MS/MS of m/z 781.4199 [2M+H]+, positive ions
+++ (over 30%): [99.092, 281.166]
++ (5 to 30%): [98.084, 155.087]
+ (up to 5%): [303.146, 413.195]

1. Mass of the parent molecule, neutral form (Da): 390.2056
2. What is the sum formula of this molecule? C23H26N4O2
3. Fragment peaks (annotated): 281.166 C18H21N2O+; 155.087 C12H11+; 99.092 C5H11N2+; 98.084 C5H10N2+
4. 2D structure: C1CN(C(=O)C(C)c2ccc3ccccc3c2)CC(c2nc(C3CC3)no2)N1C
5. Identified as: 1-[3-(3-cyclopropyl-1,2,4-oxadiazol-5-yl)-4-methylpiperazin-1-yl]-2-(naphthalen-2-yl)propan-1-one
6. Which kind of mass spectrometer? Bruker timsTOF Pro 2
7. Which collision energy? 60 eV
8. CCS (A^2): 272.6
